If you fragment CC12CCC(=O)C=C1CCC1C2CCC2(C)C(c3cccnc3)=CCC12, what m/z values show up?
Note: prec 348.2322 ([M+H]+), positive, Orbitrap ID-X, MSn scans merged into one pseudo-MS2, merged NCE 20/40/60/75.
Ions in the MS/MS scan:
348.232:39[C24H30NO+] 170.097:13[C12H12N+] 158.097:41[C11H12N+] 157.089:18[C11H11N+] 156.081:100[C11H10N+] 143.073:27[C10H9N+] 128.062:19[C10H8+] 78.034:13[C5H4N+]
